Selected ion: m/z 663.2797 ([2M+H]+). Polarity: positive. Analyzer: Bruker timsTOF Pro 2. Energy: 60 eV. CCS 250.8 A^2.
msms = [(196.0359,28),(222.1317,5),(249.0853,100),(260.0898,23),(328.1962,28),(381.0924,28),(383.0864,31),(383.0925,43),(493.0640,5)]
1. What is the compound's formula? C17H21N3O2S
2. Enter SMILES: C=CCn1c(SC2CCOCC2)nnc1-c1cccc(OC)c1
